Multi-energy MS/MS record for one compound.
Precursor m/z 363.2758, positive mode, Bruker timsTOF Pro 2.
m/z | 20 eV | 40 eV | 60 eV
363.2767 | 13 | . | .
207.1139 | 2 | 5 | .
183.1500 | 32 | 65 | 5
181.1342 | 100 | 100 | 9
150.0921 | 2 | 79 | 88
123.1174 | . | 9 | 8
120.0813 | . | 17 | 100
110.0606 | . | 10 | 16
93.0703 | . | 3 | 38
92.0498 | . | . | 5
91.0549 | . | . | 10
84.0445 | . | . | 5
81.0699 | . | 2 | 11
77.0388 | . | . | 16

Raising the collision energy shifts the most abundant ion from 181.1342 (C10H17N2O+) to 120.0813 (C8H10N+).
adduct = [M+H]+
formula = C20H34N4O2
smiles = COc1c(C)cnc(CN(C)C(=O)NC2CC(C)(C)NC(C)(C)C2)c1C
